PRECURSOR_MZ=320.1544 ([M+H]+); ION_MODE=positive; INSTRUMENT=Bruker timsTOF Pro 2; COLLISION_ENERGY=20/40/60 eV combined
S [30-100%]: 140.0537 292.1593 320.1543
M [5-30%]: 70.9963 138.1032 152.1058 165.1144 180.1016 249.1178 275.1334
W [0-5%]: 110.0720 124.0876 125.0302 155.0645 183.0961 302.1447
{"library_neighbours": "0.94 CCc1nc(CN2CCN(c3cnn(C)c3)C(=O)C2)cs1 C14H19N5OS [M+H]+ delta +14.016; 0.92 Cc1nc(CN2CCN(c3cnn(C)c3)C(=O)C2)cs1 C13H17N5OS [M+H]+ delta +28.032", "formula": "C15H21N5OS", "fragments": "292.1593 C14H22N5S+, 275.1334 C14H19N4S+, 183.0961 C9H15N2S+, 180.1016 C8H12N4O+, 165.1144 C8H13N4+, 155.0645 C7H11N2S+, 140.0537 C7H10NS+, 138.1032 C7H12N3+", "smiles": "CCCc1nc(CN2CCN(c3cnn(C)c3)C(=O)C2)cs1"}
